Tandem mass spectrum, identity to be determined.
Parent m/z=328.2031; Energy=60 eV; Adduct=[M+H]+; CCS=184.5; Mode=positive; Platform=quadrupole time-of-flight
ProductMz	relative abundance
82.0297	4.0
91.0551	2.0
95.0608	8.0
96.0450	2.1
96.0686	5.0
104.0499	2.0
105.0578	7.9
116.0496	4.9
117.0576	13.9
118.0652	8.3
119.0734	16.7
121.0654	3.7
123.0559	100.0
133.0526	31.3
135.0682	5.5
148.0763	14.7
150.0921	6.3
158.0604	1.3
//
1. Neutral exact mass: 327.1947
2. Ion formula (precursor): C19H26N3O2+
3. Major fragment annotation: 133.0526 C8H7NO+, 123.0559 C6H7N2O+, 119.0734 C8H9N+
4. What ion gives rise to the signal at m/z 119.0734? C8H9N+
5. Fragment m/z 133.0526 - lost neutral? C11H19N2O
6. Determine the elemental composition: C19H25N3O2
7. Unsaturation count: 9
8. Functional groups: amide, methoxy, benzene ring, pyrazole
9. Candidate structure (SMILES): COc1ccc2c(c1)CCN2C(=O)c1c(C)nn(C(C)(C)C)c1C
